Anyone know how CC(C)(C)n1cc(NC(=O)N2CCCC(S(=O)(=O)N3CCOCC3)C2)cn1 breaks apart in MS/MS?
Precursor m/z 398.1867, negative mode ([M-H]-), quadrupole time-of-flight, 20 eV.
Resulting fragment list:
INTENSE, >30%:
150.0225 [C4H8NO3S-] 204.0700 [C8H14NO3S-] 398.1872 [C17H28N5O4S-]
MODERATE, 5-30%:
181.1095 [C8H13N4O-] 247.1562 [C13H19N4O-] 311.1187 [C13H19N4O3S-]
FAINT, <5%:
193.1100 [C9H13N4O-]
